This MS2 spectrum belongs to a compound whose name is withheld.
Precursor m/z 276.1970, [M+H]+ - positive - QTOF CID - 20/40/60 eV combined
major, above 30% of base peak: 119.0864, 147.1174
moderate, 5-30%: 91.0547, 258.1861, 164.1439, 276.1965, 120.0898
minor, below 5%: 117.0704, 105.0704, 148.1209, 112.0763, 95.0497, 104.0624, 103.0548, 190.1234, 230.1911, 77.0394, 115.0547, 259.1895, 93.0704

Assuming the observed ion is [M+H]+, M is 276.1970 - 1.0073 = 275.1897 Da.
Note: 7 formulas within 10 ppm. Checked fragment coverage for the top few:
C17H25NO2 +4.3 ppm, 94%
C12H23F2N5 -8.8 ppm, 6%
C10H22FN7O +9.9 ppm, 34%
m/z 230.1911 is explained by C17H25NO2 as C16H24N+; no subformula of C10H22FN7O matches it.
Most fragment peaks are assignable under C17H25NO2, so it is kept (+4.3 ppm, RDBE 6).
Which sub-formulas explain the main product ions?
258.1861 C17H24NO+, loss of water (H2O)
164.1439 C11H18N+, loss of C6H8O2
147.1174 C11H15+, loss of C6H11NO2
119.0864 C9H11+, loss of C8H15NO2
117.0704 C9H9+, loss of C8H17NO2
105.0704 C8H9+, loss of C9H17NO2
91.0547 C7H7+, loss of C10H19NO2; benzyl/tropylium
This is N-[1-(3,5-dimethylphenyl)propan-2-yl]-1-hydroxycyclopentane-1-carboxamide (C17H25NO2): c1c(C)cc(C)cc1CC(C)NC(=O)C1(O)CCCC1
